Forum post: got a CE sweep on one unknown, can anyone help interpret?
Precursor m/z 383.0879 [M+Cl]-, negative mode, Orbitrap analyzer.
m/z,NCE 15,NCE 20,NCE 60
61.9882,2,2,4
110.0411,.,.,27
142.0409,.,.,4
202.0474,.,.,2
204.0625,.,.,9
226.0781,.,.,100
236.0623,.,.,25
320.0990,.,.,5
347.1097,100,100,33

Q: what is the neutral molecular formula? C20H14F2N4
Give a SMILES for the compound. Fc1ccc(Nc2nc3ccccc3nc2Nc2ccc(F)cc2)cc1
